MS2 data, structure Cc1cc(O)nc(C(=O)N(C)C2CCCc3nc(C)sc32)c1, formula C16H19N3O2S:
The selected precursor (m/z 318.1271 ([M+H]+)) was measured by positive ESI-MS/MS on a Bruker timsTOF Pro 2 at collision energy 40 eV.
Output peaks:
peak(152.0535, 100.0)(C8H10NS+) peak(111.0269, 70.2)(C6H7S+) peak(108.0451, 19.6)(C6H6NO+) peak(77.0388, 8.9)(C6H5+) peak(94.0654, 5.9)(C6H8N+) peak(118.0658, 5.3)
peak(113.0227, 4.5)
CCS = 178.5
